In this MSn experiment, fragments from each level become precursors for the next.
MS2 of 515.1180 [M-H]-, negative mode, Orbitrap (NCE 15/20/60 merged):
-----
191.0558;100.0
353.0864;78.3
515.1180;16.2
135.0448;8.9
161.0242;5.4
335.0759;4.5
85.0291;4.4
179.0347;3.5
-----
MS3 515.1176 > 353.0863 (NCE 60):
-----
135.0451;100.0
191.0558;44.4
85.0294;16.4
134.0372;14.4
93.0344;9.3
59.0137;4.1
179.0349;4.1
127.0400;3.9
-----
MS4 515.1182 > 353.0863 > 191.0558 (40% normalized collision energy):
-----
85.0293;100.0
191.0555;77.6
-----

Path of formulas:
C25H23O12- -(C9H6O3)-> C16H17O9- -(C9H6O3)-> C7H11O6-
Formula: C25H24O12
Name: Cynarin
Smiles: O=C(C=Cc1ccc(O)c(O)c1)OC1CC(OC(=O)C=Cc2ccc(O)c(O)c2)(C(=O)O)CC(O)C1O
Main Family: Asteraceae
